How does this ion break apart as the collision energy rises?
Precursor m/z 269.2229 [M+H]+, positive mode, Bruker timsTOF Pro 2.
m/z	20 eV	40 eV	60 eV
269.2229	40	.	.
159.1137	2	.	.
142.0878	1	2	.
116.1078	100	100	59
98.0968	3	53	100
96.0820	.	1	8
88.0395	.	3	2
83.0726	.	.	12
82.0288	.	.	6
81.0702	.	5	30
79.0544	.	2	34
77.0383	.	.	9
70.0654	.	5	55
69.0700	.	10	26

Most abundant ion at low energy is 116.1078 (C6H14NO+); at high energy it is 98.0968 (C6H12N+).
- Note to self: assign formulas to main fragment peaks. 116.1078 C6H14NO+, 98.0968 C6H12N+, 83.0726 C5H9N+, 81.0702 C6H9+, 79.0544 C6H7+, 70.0654 C4H8N+, 69.0700 C5H9+
- Provide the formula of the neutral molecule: C15H28N2O2
- Structural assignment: O=C(NC1CCCCCCC1)N1CCCC(CO)C1
